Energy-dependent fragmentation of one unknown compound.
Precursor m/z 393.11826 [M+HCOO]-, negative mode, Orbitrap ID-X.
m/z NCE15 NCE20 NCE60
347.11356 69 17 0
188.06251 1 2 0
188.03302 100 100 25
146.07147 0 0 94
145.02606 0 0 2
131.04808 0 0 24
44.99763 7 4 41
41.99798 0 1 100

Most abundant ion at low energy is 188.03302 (C8H5F3NO-); at high energy it is 41.99798 (CNO-).
- Proposed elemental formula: C17H15F3N4O
- Substance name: N-(2-{3-METHYL-3H-IMIDAZO[4,5-B]PYRIDIN-2-YL}ETHYL)-4-(TRIFLUOROMETHYL)BENZAMIDE
- Annotated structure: Cn1c(CCNC(=O)c2ccc(C(F)(F)F)cc2)nc2cccnc21
